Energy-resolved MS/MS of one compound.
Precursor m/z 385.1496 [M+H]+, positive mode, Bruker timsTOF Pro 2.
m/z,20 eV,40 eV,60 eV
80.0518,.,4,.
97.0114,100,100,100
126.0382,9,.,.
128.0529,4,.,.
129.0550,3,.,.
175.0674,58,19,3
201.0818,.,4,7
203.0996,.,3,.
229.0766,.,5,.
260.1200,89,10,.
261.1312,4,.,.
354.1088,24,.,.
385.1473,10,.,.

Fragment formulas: 354.1088 C19H17FN3OS+; 260.1200 C14H15FN3O+; 175.0674 C10H8FN2+. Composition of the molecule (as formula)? C20H21FN4OS. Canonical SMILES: CN1C(=O)CC(CNCc2ccsc2)C1c1cnn(-c2ccc(F)cc2)c1.
